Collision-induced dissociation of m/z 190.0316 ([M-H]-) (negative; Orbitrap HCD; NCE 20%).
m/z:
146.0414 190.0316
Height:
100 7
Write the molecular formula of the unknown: C10H6FNO2
Can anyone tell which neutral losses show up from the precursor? CO2 (carbon dioxide) to 146.0414
Which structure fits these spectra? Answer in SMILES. O=C(O)c1ccc(F)c2ccncc12
